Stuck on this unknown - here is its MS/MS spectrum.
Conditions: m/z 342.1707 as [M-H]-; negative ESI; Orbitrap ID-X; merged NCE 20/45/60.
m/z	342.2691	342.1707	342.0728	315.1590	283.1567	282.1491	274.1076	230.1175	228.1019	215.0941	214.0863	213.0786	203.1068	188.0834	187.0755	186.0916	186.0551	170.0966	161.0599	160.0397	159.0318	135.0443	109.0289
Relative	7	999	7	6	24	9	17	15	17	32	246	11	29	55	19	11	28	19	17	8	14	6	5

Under [M-H]-, neutral M equals 342.1707 + 1.0073 = 343.1780 Da.
The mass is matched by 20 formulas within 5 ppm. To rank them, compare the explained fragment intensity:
C20H25NO4 -1.1 ppm, 100%
C10H23F2N7O4 +0.1 ppm, 81%
C11H27FN5O4P -1.4 ppm, 79%
C12H27ClFN5O3 -1.9 ppm, 62%
We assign C20H25NO4, which fits the MS/MS peaks best (-1.1 ppm; RDBE = 9).
Reading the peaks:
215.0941 C13H13NO2-, loss of C7H11O2
214.0863 C13H12NO2-, loss of C7H12O2
188.0834 C12H12O2-, loss of C8H12NO2
Identified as Cilomilast (C20H25NO4); SMILES: COc1ccc(C2(C#N)CCC(C(=O)O)CC2)cc1OC1CCCC1
Likely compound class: Anisoles
